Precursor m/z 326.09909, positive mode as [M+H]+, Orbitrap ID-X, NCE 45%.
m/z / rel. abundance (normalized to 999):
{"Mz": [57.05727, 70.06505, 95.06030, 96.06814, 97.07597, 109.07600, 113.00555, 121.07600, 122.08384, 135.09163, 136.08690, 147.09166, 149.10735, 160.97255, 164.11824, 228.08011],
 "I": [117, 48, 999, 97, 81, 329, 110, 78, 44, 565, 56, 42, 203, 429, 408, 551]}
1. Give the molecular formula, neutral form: C14H19N3O2S2
2. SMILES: Cc1ccc(S(=O)(=O)N2CCCC(c3ccn(C)n3)C2)s1
